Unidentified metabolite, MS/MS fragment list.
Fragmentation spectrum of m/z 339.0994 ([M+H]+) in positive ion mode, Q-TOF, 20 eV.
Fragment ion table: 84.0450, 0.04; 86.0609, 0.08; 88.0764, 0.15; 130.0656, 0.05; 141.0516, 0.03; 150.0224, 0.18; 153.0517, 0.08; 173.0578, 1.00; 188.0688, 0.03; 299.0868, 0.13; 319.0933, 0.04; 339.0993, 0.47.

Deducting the [M+H]+ adduct from the precursor gives 339.0994 - 1.0073 = 338.0921 Da.
Even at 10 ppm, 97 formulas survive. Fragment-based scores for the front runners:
C10H18F4N2O4S -0.6 ppm, 97%
C16H11FN6O2 -1.9 ppm, 93%
C11H11F5N6O +2.0 ppm, 93%
C13H17F3N2O3S +2.7 ppm, 100%
C9H16F5N4O2P -2.9 ppm, 97%
No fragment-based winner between C13H17F3N2O3S and C10H18F4N2O4S; C13H17F3N2O3S is assigned (+2.7 ppm, RDBE 5).
Peak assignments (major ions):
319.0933 C13H17F2N2O3S+, loss of hydrogen fluoride (FH)
299.0868 C13H16FN2O3S+, loss of F2H2
188.0688 C9H9F3N+, loss of C4H9NO3S
173.0578 C9H8F3+, loss of C4H10N2O3S
150.0224 C4H8NO3S+, loss of C9H10F3N
88.0764 C4H10NO+, loss of C9H8F3NO2S
86.0609 C4H8NO+, loss of C9H10F3NO2S
84.0450 C4H6NO+, loss of C9H12F3NO2S
With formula C13H17F3N2O3S, the structure that explains the spectrum is O=S(=O)(NCCc1ccc(C(F)(F)F)cc1)N1CCOCC1.
